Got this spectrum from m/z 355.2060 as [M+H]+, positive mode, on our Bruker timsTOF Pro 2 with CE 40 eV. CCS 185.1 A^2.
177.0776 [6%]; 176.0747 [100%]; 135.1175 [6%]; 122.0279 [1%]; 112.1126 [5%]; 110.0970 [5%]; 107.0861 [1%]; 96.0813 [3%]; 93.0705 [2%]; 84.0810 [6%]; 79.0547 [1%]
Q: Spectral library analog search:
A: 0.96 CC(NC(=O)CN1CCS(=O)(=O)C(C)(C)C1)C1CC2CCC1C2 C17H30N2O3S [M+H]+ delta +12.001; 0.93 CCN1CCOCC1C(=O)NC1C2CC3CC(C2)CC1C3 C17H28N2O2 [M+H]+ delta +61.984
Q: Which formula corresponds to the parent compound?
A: C18H30N2O3S
Q: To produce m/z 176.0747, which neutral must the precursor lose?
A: C11H17NO
Q: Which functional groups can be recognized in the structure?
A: amide; sulfonamide
Q: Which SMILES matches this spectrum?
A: CC(C)C(C(=O)NC1CC2CC1C1CCCC21)N1CCCS1(=O)=O
